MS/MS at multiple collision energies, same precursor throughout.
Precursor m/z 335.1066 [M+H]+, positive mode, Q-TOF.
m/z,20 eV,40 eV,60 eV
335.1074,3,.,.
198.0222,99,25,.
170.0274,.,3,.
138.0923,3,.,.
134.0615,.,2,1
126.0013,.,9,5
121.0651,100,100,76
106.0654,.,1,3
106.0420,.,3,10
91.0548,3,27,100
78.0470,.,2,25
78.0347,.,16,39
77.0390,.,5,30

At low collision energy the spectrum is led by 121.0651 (C8H9O+); at high energy, 91.0548 (C7H7+) takes over.
1. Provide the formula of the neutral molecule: C16H18N2O4S
2. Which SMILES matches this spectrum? COc1cccc(CNC(=O)C(C)S(=O)(=O)c2ccccn2)c1
